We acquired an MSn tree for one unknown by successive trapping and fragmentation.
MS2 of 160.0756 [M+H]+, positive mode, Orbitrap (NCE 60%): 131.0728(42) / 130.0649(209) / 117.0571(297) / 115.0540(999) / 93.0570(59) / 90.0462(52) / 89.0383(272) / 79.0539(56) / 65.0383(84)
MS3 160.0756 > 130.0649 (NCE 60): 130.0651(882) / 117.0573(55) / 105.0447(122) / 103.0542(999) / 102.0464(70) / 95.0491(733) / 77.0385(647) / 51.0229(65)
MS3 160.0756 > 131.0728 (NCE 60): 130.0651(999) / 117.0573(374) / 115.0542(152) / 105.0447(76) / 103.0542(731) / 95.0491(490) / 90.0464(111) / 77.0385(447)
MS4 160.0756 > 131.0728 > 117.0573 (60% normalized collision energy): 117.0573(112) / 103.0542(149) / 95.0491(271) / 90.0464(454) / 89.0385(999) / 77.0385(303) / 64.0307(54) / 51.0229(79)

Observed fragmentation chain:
C10H10NO+ -(CH2O)-> C9H8N+
C10H10NO+ -(CHO)-> C9H9N+ -(CH2)-> C8H7N+
1. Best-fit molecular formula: C10H9NO
2. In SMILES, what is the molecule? Nc1cccc(-c2ccco2)c1
3. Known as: 3-(furan-2-yl)aniline
